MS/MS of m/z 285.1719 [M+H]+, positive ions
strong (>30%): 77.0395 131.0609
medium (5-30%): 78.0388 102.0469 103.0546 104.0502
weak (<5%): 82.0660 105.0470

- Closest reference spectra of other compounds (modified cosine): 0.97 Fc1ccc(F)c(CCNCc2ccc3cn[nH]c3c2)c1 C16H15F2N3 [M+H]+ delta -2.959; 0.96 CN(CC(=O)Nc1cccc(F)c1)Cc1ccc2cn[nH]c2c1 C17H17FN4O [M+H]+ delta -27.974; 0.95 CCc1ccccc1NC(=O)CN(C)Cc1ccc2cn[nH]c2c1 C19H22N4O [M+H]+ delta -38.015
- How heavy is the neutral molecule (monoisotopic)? 284.1637
- Elemental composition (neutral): C16H20N4O
- Exercise: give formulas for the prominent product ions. 131.0609 C8H7N2+, 104.0502 C7H6N+, 103.0546 C8H7+, 102.0469 C8H6+, 77.0395 C6H5+
- Which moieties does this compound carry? lactam; secondary amine; benzene ring; pyrazole
- Canonical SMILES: O=C1CCC(NCc2ccc3cn[nH]c3c2)C2(CCC2)N1
- MS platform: Bruker timsTOF Pro 2
- Which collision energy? 60 eV
- CCS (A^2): 169.3
